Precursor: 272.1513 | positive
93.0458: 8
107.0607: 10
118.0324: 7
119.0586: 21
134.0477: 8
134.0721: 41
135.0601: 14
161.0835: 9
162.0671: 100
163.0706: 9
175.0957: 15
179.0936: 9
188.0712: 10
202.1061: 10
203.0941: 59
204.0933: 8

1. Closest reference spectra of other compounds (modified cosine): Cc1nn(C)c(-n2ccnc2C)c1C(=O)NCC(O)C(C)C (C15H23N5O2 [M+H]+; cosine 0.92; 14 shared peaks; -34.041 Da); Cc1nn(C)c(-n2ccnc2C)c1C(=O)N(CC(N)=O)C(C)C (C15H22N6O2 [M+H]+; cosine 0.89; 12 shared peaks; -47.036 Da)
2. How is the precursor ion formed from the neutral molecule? [M+H]+
3. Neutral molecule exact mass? 271.1433
4. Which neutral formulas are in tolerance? C14H17N5O (+2.6 ppm), C8H19F2N5O3 (-5.8 ppm), C9H17F4N5 (+7.4 ppm); 14 CHNOPSFCl formulas within 10 ppm
5. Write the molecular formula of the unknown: C14H17N5O
6. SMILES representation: CC#CCNC(=O)c1c(C)nn(C)c1-n1ccnc1C
7. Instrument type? Bruker timsTOF Pro 2
8. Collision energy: 40 eV
9. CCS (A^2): 169.2
